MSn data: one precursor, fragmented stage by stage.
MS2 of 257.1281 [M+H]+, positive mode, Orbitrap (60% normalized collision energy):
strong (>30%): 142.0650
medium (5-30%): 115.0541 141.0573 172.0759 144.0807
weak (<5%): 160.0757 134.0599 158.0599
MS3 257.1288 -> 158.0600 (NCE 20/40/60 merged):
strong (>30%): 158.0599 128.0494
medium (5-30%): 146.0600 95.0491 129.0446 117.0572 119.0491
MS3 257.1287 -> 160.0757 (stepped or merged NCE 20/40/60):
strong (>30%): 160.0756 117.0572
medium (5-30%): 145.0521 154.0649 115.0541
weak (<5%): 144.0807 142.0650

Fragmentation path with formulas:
C15H17N2O2+ -(C5H9NO)-> C10H8NO+
C15H17N2O2+ -(C5H7NO)-> C10H10NO+
Anyone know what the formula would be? C15H16N2O2. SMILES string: COc1ccc2cccnc2c1CNC(=O)C1CC1.
